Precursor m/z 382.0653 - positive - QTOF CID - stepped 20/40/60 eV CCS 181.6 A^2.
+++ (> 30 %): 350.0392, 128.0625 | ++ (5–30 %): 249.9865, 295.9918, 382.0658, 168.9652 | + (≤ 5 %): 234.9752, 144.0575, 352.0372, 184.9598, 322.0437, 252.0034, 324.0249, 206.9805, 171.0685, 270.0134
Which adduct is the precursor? [M+H]+
Which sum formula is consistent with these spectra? C17H20BrNO4
What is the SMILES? COC(C(=O)N1CC(C(=O)O)C(c2ccc(Br)cc2)C1)C1CC1
